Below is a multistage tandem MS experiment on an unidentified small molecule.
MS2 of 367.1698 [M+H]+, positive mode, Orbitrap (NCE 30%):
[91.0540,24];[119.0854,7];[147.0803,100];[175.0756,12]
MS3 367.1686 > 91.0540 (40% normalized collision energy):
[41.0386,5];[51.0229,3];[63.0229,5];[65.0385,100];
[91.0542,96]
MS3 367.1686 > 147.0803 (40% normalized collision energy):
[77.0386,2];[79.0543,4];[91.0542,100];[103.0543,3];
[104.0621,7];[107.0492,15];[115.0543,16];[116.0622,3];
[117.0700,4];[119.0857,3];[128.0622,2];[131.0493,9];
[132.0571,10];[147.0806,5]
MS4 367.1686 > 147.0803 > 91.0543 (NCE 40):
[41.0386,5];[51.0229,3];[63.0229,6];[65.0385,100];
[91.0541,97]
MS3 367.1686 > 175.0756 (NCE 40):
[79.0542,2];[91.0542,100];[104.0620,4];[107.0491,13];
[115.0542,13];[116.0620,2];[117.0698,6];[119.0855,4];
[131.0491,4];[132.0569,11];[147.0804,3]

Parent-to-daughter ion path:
C18H27N2O4S+ -(C11H20N2O4S)-> C7H7+
C18H27N2O4S+ -(C8H16N2O3S)-> C10H11O+ -(C3H4O)-> C7H7+
C18H27N2O4S+ -(C7H16N2O2S)-> C11H11O2+
formula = C18H26N2O4S
smiles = CCS(=O)(=O)N1CCC(NC(=O)C2(c3ccccc3OC)CC2)CC1
